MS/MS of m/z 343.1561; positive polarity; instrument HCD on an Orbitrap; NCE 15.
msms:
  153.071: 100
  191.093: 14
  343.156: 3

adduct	[M+H]+
formula	C18H19FN4O2
fragments	191.093 C9H11N4O+, 153.071 C9H10FO+
smiles	COc1ccc(C(C)NC(=O)Cn2nc(C)c3cccnc32)cc1F
